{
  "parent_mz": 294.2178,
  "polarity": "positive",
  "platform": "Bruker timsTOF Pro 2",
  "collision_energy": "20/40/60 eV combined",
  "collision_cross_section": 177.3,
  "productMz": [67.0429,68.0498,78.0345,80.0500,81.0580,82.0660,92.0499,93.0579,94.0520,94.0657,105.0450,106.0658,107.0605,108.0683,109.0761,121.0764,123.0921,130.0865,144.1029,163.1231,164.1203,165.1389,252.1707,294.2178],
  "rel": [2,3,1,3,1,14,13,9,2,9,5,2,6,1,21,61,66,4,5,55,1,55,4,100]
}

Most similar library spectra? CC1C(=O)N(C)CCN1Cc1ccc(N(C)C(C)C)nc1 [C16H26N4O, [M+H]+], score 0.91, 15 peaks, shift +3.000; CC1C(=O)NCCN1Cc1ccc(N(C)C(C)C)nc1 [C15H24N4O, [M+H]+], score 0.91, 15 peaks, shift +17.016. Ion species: [M+H]+. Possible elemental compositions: C16H27N3O2 (+0.7 ppm), C11H28ClN7 (+3.6 ppm), C14H32NO3P (-5.0 ppm), C12H23N9 (+9.8 ppm); 9 CHNOPSFCl formulas within 10 ppm. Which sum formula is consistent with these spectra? C16H27N3O2. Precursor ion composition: C16H28N3O2+. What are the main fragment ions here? 165.1389 C10H17N2+, 163.1231 C10H15N2+, 123.0921 C7H11N2+, 121.0764 C7H9N2+, 109.0761 C6H9N2+, 93.0579 C6H7N+, 92.0499 C6H6N+, 82.0660 C5H8N+. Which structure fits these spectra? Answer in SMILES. COC1CC(CO)N(Cc2ccc(N(C)C(C)C)nc2)C1.
